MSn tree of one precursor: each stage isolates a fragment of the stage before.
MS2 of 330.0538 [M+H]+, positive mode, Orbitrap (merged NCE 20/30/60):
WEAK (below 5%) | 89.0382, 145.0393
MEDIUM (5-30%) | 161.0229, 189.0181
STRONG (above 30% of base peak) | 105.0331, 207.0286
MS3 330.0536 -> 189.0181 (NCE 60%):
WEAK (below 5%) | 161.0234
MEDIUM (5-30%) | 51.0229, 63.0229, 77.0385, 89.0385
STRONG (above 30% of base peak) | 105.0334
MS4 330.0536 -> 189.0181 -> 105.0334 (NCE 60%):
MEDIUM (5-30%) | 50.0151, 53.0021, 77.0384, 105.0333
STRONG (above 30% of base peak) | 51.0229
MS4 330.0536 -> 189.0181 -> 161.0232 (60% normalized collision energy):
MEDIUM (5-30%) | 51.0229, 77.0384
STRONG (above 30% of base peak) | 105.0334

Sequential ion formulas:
C17H13ClNO4+ -(C7H8ClN)-> C10H5O4+ -(CO)-> C9H5O3+
Formula: C17H12ClNO4
Smiles: Cc1ccc(Cl)cc1NC(=O)c1cc2ccc(O)cc2oc1=O
Name: N-(5-chloro-2-methylphenyl)-7-hydroxy-2-oxo-2H-chromene-3-carboxamide
